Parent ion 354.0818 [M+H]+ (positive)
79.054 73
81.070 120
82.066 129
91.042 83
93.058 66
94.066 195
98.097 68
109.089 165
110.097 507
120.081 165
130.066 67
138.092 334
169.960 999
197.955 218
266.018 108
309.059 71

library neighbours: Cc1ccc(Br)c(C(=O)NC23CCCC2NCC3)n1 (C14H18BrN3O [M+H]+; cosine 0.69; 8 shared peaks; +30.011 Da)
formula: C15H20BrN3O2
fragments: 197.955 C7H5BrNO+, 169.960 C6H5BrN+, 138.092 C8H12NO+, 120.081 C8H10N+, 110.097 C7H12N+, 109.089 C7H11N+, 94.066 C6H8N+, 82.066 C5H8N+
smiles: CC(C(N)=O)N1CCC(C(=O)Nc2ccc(Br)cc2)CC1
instrument: Bruker timsTOF Pro 2
collision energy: 60 eV
ccs: 181.6
